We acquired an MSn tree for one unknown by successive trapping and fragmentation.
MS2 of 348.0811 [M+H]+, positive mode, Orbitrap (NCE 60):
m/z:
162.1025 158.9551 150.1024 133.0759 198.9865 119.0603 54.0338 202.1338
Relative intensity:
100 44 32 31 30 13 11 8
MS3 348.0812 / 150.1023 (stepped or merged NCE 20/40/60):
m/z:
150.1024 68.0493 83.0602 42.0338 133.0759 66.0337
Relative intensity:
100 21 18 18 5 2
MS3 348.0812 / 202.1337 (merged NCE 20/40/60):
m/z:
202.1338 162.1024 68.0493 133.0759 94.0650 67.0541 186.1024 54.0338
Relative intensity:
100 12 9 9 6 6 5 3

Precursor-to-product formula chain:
C15H19BrN5+, minus C7H7BrN2 gives C8H12N3+
C15H19BrN5+, minus C3H3BrN2 gives C12H16N3+
{"formula": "C15H18BrN5", "smiles": "Cc1cc(N2CC(Cn3cc(Br)cn3)C2)nc(C2CC2)n1"}
